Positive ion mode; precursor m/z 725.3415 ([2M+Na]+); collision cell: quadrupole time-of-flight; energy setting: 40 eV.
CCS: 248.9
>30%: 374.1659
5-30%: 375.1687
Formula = C18H23F2N3O2
